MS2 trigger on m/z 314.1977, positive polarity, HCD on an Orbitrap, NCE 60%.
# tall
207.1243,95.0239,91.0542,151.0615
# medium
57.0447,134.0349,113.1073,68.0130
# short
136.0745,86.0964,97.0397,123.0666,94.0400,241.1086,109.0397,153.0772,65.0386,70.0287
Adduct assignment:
[M+H]+
Formula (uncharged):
C17H23N5O
Functional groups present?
amide, aniline nitrogen, benzene ring, pyrimidine
Enter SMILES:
CCCCN(C)c1ncc(C(=O)NCc2ccccc2)c(N)n1
What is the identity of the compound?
4-AMINO-N-BENZYL-2-[BUTYL(METHYL)AMINO]PYRIMIDINE-5-CARBOXAMIDE
